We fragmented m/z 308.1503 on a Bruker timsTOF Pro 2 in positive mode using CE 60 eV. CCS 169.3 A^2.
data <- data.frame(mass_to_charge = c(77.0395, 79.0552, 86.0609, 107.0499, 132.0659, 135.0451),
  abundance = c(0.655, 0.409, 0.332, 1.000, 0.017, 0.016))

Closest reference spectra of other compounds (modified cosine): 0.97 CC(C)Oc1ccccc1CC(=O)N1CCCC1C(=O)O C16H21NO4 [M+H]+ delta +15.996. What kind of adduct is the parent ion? [M+H]+. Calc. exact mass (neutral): 307.1420. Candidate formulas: C9H18F5N5O (-0.4 ppm), C9H21N7O3S (+1.2 ppm), C9H19ClFN9 (-1.9 ppm), C16H21NO5 (+3.4 ppm), C7H20F3N7OS (+9.1 ppm); 23 CHNOPSFCl formulas within 10 ppm. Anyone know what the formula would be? C16H21NO5. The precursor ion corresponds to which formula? C16H22NO5+. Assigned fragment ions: 107.0499 C7H7O+, 79.0552 C6H7+, 77.0395 C6H5+. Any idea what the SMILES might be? CC(C)Oc1ccccc1CC(=O)N1CCOC(C(=O)O)C1.
